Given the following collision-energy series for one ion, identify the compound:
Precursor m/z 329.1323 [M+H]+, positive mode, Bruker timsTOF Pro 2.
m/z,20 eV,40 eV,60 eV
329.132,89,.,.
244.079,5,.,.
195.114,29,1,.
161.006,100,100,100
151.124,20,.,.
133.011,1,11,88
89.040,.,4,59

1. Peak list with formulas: 195.114 C10H15N2O2+, 161.006 C9H5OS+, 151.124 C9H15N2+, 133.011 C8H5S+
2. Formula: C18H20N2O2S
3. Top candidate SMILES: O=C(c1cc2ccccc2s1)N1CCC(N2CCCC2=O)CC1
